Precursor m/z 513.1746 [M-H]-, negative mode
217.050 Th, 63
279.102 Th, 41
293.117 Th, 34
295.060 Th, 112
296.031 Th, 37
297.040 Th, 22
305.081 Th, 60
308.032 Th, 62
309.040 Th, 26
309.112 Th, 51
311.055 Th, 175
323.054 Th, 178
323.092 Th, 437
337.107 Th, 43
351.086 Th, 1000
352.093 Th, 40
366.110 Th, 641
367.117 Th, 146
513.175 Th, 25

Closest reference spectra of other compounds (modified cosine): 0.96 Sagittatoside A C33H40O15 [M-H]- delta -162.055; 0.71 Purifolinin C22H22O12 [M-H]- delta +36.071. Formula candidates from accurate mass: C33H32Cl2O (-2.2 ppm), C27H30O10 (-3.9 ppm), C17H35N6O6PS2 (+4.2 ppm), C30H33Cl2FO2 (-4.4 ppm); 221 CHNOPSFCl formulas within 5 ppm. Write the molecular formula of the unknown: C27H30O10. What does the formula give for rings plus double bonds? 13. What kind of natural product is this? Shikimates and Phenylpropanoids / Flavonoids / Flavonols. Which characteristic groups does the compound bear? phenol, alcohol, methoxy, glycoside, benzene ring, prenyl. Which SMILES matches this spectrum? COc1ccc(-c2oc3c(CC=C(C)C)c(O)cc(O)c3c(=O)c2OC2OC(C)C(O)C(O)C2O)cc1. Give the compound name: Baohuoside I. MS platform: Orbitrap ID-X. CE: NCE 45.
